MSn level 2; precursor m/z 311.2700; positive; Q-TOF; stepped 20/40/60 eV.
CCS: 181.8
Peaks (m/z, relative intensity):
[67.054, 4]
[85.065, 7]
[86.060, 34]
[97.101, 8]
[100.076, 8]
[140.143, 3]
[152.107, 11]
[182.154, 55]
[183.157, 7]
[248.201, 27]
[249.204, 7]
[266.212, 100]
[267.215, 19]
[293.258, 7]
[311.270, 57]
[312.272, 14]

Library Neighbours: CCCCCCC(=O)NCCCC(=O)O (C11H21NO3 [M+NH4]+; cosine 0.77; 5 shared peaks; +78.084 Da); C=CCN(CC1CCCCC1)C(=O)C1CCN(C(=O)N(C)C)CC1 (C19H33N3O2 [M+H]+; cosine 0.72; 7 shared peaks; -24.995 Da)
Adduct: [M+H]+
Formula: C18H34N2O2
Fragments: 266.212 C16H28NO2+; 248.201 C16H26NO+; 182.154 C11H20NO+
Smiles: C(CN(C)C)N(CC1CCCCC1)C(=O)CC1(O)CCCC1
